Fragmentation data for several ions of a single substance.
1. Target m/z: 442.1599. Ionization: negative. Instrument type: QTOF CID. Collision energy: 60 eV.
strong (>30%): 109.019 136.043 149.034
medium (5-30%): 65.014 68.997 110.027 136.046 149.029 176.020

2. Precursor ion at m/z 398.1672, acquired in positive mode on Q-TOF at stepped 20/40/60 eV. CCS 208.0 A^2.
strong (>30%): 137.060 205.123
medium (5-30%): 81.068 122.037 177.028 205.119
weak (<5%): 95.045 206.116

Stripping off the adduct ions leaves 397.1617 from 442.1599 as [M+HCOO]-, 397.1599 from 398.1672 as [M+H]+.
Formula	C19H22F3N3O3
Fragments	from the [M+H]+ precursor, 177.028 C6H4F3N2O+; 81.068 C6H9+
Smiles	COc1ccc(CNC(=O)c2cnn(CC(F)(F)F)c2)cc1OC1CCCC1
Name	N-{[3-(cyclopentyloxy)-4-methoxyphenyl]methyl}-1-(2,2,2-trifluoroethyl)-1H-pyrazole-4-carboxamide
